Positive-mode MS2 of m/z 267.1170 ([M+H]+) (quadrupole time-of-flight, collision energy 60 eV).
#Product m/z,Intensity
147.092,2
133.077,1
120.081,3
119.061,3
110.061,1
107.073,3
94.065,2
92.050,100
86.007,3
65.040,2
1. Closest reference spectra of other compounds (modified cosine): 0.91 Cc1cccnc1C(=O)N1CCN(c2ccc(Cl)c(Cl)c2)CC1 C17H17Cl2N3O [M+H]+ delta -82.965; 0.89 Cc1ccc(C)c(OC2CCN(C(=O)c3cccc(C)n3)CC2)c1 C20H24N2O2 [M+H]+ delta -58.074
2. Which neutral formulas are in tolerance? C8H13F3N6O (-2.1 ppm), C13H18N2O2S (+3.1 ppm), C14H19O3P (+9.6 ppm); 21 CHNOPSFCl formulas within 10 ppm
3. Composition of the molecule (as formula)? C13H18N2O2S
4. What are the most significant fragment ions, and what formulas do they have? 92.050 C6H6N+, 86.007 C3H4NS+
5. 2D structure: Cc1cccc(C(=O)N2CCS(=O)CC(C)C2)n1
